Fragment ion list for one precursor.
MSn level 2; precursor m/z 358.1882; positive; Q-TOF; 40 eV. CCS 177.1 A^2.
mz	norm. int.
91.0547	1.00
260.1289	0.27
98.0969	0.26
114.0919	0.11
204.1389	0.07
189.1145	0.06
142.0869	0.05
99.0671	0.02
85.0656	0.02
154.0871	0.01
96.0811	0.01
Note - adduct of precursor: [M+H]+
Neutral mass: 357.1801
Formula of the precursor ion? C18H24N5O3+
Assign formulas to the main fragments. 260.1289 C15H18NO3+, 204.1389 C13H18NO+, 142.0869 C7H12NO2+, 114.0919 C6H12NO+, 98.0969 C6H12N+, 91.0547 C7H7+
Assign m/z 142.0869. C7H12NO2+
Proposed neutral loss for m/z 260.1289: C3H6N4
Are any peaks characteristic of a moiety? 91.0547 = benzyl/tropylium
Identify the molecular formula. C18H23N5O3
What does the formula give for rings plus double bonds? 10
Does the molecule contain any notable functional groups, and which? amide; lactam; benzene ring
Assigned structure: Cn1ncnc1NC(=O)CN1CCCCC(OCc2ccccc2)C1=O
